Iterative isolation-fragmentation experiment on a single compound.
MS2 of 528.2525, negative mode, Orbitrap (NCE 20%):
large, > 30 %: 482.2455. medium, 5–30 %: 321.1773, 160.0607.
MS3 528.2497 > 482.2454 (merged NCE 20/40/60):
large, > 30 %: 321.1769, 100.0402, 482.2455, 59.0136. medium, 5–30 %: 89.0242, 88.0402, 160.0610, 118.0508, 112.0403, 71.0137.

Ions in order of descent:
C19H38N5O12- -(CH2O2)-> C18H36N5O10-
Q: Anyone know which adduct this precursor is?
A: [M+HCOO]-
Q: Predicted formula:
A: C18H37N5O10
Q: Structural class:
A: Carbohydrates and carbohydrate conjugates
Q: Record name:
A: bekanamycin
Q: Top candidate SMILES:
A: NCC1OC(OC2C(N)CC(N)C(OC3OC(CO)C(O)C(N)C3O)C2O)C(N)C(O)C1O
Q: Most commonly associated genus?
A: Streptomyces
